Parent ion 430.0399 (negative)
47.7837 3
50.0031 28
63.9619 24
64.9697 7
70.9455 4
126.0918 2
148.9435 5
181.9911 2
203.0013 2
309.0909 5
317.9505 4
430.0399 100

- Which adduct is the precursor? [M-H]-
- Possible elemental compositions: C18H16F3NO4S2 (-0.3 ppm), C17H19Cl2N3O4S (-0.4 ppm), C19H9F4N5OS (+1.8 ppm), C15H17F4NO5S2 (-2.9 ppm), C16H22Cl2F2NO2PS (+4.1 ppm); 144 CHNOPSFCl formulas within 5 ppm
- What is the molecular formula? C17H19Cl2N3O4S
- Predicted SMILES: O=c1c(Cl)c(Cl)cnn1-c1ccc(S(=O)(=O)NC2CCC(CO)CC2)cc1
- Which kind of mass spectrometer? Orbitrap ID-X, MSn scans merged into one pseudo-MS2
- Which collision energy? NCE 20/40/45/60 merged
